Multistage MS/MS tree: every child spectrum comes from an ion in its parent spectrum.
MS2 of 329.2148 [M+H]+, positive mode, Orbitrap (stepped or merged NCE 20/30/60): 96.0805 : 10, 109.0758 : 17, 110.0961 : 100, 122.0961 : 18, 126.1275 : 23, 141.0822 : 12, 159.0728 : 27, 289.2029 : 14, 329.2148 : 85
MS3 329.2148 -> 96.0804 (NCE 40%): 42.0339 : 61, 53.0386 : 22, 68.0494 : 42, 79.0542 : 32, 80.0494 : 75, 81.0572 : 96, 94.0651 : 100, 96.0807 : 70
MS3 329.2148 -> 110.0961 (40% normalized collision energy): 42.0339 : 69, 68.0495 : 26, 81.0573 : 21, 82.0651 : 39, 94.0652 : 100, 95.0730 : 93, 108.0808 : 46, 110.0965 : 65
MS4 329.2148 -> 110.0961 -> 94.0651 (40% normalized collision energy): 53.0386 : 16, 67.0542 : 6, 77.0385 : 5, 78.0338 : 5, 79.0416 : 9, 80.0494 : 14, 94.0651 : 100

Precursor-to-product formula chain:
C16H27F2N4O+ -(C10H17F2N3O)-> C6H10N+
C16H27F2N4O+ -(C9H15F2N3O)-> C7H12N+ -(CH4)-> C6H8N+
Proposed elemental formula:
C16H26F2N4O
Q: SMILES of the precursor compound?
Cc1nn(C(F)F)c(C)c1CC(=O)NCCC1CCN(C)CC1
